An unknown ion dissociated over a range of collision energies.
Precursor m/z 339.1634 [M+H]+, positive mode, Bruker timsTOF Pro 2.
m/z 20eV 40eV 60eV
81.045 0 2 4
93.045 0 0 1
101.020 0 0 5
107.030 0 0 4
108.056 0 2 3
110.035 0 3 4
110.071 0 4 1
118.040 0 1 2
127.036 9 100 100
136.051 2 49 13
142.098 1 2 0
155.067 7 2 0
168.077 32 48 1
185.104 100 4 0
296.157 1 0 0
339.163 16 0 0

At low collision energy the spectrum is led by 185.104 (C7H13N4O2+); at high energy, 127.036 (C7H5F2+) takes over.
FRAGMENTS	185.104 C7H13N4O2+, 168.077 C7H10N3O2+, 127.036 C7H5F2+
FORMULA	C16H20F2N4O2
SMILES	CCC(NC(=O)Nc1ccn(CCOC)n1)c1cc(F)ccc1F
NAME	1-[1-(2,5-difluorophenyl)propyl]-3-[1-(2-methoxyethyl)-1H-pyrazol-3-yl]urea
